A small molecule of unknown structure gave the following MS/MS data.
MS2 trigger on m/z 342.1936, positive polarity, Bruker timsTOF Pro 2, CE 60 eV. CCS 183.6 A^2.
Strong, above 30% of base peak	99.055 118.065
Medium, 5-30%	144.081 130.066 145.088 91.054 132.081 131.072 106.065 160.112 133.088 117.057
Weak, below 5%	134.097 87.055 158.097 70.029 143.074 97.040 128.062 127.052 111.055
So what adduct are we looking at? [M+H]+
Write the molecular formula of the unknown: C18H23N5O2
SMILES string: CC1Cc2ccccc2N1CCNC(=O)NCc1nc(C2CC2)no1
